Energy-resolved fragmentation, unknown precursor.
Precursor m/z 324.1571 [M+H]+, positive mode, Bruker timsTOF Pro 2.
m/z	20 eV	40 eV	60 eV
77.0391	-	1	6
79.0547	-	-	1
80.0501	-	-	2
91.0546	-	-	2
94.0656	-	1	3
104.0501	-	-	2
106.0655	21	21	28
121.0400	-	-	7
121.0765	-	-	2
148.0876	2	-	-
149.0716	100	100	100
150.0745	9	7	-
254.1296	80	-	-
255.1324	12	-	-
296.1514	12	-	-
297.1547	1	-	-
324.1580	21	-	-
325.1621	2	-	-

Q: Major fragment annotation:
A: 254.1296 C15H16N3O+; 149.0716 C8H9N2O+; 106.0655 C7H8N+
Q: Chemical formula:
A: C16H17N7O
Q: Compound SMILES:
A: O=C(Nc1ccc(Cc2nnn[nH]2)cc1)c1[nH]nc2c1CCCC2
